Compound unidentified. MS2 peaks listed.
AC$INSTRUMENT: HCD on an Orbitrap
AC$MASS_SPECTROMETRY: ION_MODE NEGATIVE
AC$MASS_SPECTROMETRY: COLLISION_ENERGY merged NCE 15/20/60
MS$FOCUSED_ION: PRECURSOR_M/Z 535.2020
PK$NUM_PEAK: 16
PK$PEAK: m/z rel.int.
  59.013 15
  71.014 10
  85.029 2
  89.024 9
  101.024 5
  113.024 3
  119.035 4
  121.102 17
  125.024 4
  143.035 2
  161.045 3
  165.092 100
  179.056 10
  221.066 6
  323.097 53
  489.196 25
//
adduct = [M+HCOO]-
formula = C22H34O12
smiles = CC1=C(C(=O)OC2OC(COC3OC(CO)C(O)C(O)C3O)C(O)C(O)C2O)C(C)(C)CC=C1
name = jasminoside R
